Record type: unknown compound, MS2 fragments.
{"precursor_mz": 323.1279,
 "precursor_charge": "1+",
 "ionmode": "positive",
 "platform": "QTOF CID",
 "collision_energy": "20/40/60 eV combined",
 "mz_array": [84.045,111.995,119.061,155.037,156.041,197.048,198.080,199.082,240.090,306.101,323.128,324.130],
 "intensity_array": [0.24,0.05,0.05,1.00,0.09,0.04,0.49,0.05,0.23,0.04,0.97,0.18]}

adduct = [M+H]+
formula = C15H19ClN4O2
groups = amide; lactam; aniline nitrogen; pyridine; piperazine; aryl chloride
smiles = O=C1CCC(CC(=O)N2CCN(c3ncccc3Cl)CC2)N1
